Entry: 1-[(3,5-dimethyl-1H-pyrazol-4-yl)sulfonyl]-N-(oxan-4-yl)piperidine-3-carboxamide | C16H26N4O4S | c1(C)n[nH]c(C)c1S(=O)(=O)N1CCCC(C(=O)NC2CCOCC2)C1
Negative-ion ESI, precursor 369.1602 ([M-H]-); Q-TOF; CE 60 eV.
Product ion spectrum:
242.0963 24 C10H16N3O2S- | 174.0355 46 | 159.0242 145 | 158.0159 371 | 110.0488 289
95.0618 623 C5H7N2- | 94.0538 999 C5H6N2- | 77.9651 23 NO2S-
CCS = 182.8
